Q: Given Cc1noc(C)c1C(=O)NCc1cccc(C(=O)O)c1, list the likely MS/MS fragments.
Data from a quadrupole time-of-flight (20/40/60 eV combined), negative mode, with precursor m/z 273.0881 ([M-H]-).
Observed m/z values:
#m/z (Th)	I(rel)	annotation
78.0346	6	C5H4N-
82.0288	18	C4H4NO-
94.0281	4	C5H4NO-
96.0449	78	C5H6NO-
104.0500	20	C7H6N-
123.0191	5	C5H3N2O2-
132.0450	6	C8H6NO-
133.0484	4
138.0436	22	C6H6N2O2-
172.0767	15
229.0980	35	C13H13N2O2-
273.0879	100	C14H13N2O4-
CCS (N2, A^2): 170.8
